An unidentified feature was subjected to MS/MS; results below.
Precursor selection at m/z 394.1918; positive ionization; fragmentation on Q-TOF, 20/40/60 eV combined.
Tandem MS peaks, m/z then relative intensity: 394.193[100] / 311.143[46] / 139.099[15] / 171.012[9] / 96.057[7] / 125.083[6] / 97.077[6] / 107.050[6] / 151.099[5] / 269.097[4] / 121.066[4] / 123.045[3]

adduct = [M+H]+
formula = C18H27N5O3S
smiles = Cc1nc(CN2CCN(S(=O)(=O)c3ccc(OC(C)C)c(C)c3)CC2)n[nH]1
